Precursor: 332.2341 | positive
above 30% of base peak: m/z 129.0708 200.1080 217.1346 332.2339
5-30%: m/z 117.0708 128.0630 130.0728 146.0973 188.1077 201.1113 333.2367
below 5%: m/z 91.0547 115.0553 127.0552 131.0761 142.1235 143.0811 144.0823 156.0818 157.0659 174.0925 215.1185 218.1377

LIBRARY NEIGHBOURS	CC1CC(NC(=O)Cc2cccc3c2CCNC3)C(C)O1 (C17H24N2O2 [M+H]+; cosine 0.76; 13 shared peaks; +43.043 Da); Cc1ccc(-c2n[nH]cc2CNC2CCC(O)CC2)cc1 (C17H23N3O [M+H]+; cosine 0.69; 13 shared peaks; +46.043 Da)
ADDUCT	[M+H]+
NEUTRAL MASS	331.2260
FORMULA	C19H29N3O2
PRECURSOR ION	C19H30N3O2+
FRAGMENTS	217.1346 C13H17N2O+, 200.1080 C13H14NO+, 188.1077 C12H14NO+, 157.0659 C11H9O+, 146.0973 C10H12N+, 129.0708 C10H9+, 128.0630 C10H8+, 117.0708 C9H9+
RDBE	7
NAME	N-[2-(2,5-dimethylmorpholin-4-yl)ethyl]-2-(1,2,3,4-tetrahydroisoquinolin-5-yl)acetamide
SMILES	CC1CN(CCNC(=O)Cc2cccc3c2CCNC3)C(C)CO1
INSTRUMENT	Bruker timsTOF Pro 2
COLLISION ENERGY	20/40/60 eV combined
CCS	181.7
